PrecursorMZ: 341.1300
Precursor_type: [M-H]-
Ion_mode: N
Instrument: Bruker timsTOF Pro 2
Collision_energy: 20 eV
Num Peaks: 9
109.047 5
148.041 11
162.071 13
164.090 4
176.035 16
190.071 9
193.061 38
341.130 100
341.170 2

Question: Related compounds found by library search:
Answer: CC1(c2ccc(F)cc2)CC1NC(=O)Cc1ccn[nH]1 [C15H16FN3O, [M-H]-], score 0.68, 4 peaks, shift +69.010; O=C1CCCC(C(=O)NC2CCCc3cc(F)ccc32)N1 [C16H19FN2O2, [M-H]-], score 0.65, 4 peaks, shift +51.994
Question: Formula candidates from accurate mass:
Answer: C19H19FN2O3 (-2.0 ppm), C11H26N4O4S2 (-6.6 ppm), C18H14N8 (+9.2 ppm); 65 CHNOPSFCl formulas within 10 ppm
Question: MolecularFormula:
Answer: C19H19FN2O3
Question: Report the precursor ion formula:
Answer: C19H18FN2O3-
Question: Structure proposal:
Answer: O=C(NCc1ccc2c(c1)OCO2)NC1CCCc2cc(F)ccc21
